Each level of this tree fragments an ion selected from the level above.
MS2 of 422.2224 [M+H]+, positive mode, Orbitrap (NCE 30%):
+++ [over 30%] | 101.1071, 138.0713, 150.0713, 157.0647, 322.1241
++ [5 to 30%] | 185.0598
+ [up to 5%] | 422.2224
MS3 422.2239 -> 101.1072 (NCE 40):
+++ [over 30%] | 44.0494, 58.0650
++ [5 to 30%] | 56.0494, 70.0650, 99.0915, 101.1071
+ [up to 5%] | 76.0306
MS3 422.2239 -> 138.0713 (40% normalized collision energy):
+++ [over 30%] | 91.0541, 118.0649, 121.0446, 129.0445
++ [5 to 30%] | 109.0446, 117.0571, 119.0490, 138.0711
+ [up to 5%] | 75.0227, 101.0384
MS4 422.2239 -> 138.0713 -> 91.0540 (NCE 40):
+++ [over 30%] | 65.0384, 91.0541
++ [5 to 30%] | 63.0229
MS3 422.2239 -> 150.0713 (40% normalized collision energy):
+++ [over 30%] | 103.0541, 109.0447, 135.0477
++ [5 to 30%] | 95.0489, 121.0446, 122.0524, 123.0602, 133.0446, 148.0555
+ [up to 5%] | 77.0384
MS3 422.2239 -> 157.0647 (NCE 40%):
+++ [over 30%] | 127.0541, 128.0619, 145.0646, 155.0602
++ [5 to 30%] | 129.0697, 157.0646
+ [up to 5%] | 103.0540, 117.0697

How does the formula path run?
C25H29FN3O2+ -(C20H16FNO2)-> C5H13N2+
C25H29FN3O2+ -(C17H20N2O2)-> C8H9FN+ -(CH2FN)-> C7H7+
C25H29FN3O2+ -(C16H20N2O2)-> C9H9FN+
C25H29FN3O2+ -(C14H20FN3O)-> C11H9O+
formula	C25H28FN3O2
smiles	CN1CCN(C(CNC(=O)COc2ccc3ccccc3c2)c2ccc(F)cc2)CC1
